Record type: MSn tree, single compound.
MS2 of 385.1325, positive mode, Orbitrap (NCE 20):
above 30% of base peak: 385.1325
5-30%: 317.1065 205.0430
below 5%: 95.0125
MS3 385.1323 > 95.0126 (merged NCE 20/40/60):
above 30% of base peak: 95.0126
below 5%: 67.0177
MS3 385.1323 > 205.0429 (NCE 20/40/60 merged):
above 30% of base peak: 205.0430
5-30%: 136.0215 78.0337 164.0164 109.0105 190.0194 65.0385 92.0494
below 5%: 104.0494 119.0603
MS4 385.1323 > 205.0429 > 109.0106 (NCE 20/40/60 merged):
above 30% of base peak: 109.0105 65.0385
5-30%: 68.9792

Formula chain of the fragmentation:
C19H21N4O3S+ -(C14H18N4OS)-> C5H3O2+
C19H21N4O3S+ -(C9H12N2O2)-> C10H9N2OS+
Precursor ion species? [M+H]+. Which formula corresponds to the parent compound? C19H20N4O3S. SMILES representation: c12nc(N3CCN(C(=O)c4ccco4)CC3)n(C)c(=O)c1c1c(s2)CCC1.
